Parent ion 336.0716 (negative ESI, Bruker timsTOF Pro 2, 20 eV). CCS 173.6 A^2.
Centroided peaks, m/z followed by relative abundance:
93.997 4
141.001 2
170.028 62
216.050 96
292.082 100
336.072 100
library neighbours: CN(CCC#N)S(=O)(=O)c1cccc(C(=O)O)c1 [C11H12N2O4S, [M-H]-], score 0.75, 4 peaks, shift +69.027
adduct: [M-H]-
candidate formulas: C16H16FNO4S (+1.4 ppm), C8H21ClN3O7P (-5.0 ppm), C11H11N7O6 (+5.3 ppm), C13H20FNO4S2 (-8.6 ppm); 83 CHNOPSFCl formulas within 10 ppm
formula: C16H16FNO4S
fragments: 292.082 C15H15FNO2S-; 216.050 C9H11FNO2S-; 170.028 C7H8NO2S-; 93.997 CH4NO2S-
smiles: CC(c1ccccc1F)N(C)S(=O)(=O)c1cccc(C(=O)O)c1
name: 3-{[1-(2-fluorophenyl)ethyl](methyl)sulfamoyl}benzoic acid
